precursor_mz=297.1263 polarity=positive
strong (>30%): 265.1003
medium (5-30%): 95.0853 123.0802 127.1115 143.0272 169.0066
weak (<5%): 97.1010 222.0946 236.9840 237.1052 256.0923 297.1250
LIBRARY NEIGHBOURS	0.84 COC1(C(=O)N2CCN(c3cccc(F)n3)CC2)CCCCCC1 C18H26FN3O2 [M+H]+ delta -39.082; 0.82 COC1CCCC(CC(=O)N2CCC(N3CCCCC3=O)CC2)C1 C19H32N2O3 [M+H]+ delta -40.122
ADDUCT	[M+H]+
NEUTRAL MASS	296.1195
FORMULA	C14H20N2O3S
PRECURSOR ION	C14H21N2O3S+
FRAGMENTS	265.1003 C13H17N2O2S+, 143.0272 C5H7N2OS+, 127.1115 C8H15O+, 123.0802 C8H11O+, 95.0853 C7H11+
RDBE	6
GROUPS	amide, methoxy, thiophene
SMILES	COC1(C(=O)Nc2csc(C(N)=O)c2)CCCCCC1
INSTRUMENT	Orbitrap ID-X
COLLISION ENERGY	15% (normalized)
